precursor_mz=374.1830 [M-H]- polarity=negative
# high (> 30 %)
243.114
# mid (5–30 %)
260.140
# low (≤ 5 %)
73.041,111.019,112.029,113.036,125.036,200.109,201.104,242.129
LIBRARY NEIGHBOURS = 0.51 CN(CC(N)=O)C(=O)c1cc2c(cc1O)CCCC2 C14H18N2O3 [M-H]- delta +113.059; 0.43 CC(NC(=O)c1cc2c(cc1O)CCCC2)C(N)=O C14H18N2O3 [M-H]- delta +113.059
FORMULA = C18H25N5O4
GROUPS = amide, imide, tertiary amine, urea, benzene ring
SMILES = CNC(=O)NC(=O)CN(CC(=O)NC(=O)NC)CC1(c2ccccc2)CC1
INSTRUMENT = Bruker timsTOF Pro 2
COLLISION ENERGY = 40 eV
CCS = 187.4
